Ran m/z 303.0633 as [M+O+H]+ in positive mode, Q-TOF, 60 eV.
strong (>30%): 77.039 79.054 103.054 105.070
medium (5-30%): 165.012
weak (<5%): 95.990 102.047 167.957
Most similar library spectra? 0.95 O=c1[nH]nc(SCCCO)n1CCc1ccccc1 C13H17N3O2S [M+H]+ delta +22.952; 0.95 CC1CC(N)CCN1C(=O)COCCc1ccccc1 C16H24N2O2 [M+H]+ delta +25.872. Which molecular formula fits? C11H14N2O5S. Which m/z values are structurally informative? 77.039 = phenyl. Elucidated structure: COC(=O)c1ccc(C(=O)NCCS(N)(=O)=O)cc1.
